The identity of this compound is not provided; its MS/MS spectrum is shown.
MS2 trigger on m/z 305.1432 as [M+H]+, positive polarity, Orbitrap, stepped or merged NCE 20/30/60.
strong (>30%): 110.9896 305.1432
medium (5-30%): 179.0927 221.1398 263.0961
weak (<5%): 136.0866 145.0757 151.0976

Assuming [M+H]+, subtracting the adduct gives 305.1432 - 1.0073 = 304.1359 Da for the neutral.
Exam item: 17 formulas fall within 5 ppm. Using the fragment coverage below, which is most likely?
C15H20N4OS +0.5 ppm, 100%
C12H21FN4O2S -3.3 ppm, 81%
C14H24O5S +4.9 ppm, 65%
C13H25N2O2PS -5.0 ppm, 65%
Assigned: C15H20N4OS; ppm error +0.5; rings + double bonds 8.
Annotated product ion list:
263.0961 C12H15N4OS+, loss of propene (C3H6)
221.1398 C11H17N4O+, loss of C4H4S
179.0927 C8H11N4O+, loss of C7H10S
136.0866 C7H10N3+, loss of C8H11NOS
110.9896 C5H3OS+, loss of C10H18N4
On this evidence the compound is 4-[4-(PROPAN-2-YL)-4H-1,2,4-TRIAZOL-3-YL]-1-(THIOPHENE-2-CARBONYL)PIPERIDINE (C15H20N4OS), SMILES CC(C)n1cnnc1C1CCN(C(=O)c2cccs2)CC1.
